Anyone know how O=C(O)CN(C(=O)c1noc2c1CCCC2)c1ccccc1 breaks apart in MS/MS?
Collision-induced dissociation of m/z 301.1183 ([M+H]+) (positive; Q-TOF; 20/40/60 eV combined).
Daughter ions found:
67.0549:5 | 77.0389:28 = C6H5+ | 79.0545:11 = C6H7+ | 80.0132:6 = C4H2NO+ | 94.0653:8 = C6H8N+ | 96.0811:4 = C6H10N+ | 104.0495:6 = C7H6N+ | 106.0655:70 = C7H8N+ | 122.0606:11 = C7H8NO+ | 124.0760:28 = C7H10NO+ | 132.0447:21 = C8H6NO+ | 134.0601:8 = C8H8NO+ | 150.0553:100 = C8H8NO2+ | 162.0556:7 = C9H8NO2+ | 168.0666:11 | 178.0503:27 = C9H8NO3+ | 227.1183:8 = C14H15N2O+ | 255.1134:37 = C15H15N2O2+ | 283.1085:3 = C16H15N2O3+ | 301.1187:23 = C16H17N2O4+
